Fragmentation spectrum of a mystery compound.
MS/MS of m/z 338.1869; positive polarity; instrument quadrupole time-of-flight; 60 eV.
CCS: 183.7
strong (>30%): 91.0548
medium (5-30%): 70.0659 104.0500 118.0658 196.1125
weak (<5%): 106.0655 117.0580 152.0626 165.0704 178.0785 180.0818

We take [M+H]+, so the intact neutral weighs 338.1869 - 1.0073 = 337.1796 Da.
29 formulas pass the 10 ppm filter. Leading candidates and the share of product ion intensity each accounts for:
C20H23N3O2 +1.8 ppm, 100%
C15H21F2N7 -9.0 ppm, 98%
C16H19N9 +9.7 ppm, 100%
The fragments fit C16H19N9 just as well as C20H23N3O2, but the true formula is C20H23N3O2 (+1.8 ppm, RDBE 11).
What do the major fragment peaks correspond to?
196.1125 C14H14N+, loss of C6H10N2O2
118.0658 C8H8N+, loss of C12H16N2O2
106.0655 C7H8N+, loss of C13H16N2O2
104.0500 C7H6N+, loss of C13H18N2O2
91.0548 C7H7+, loss of C13H17N3O2; benzyl/tropylium
70.0659 C4H8N+, loss of C16H16N2O2
Formula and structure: C20H23N3O2; O=C(CN(Cc1ccccc1)c1ccccc1)NC1CCCNC1=O
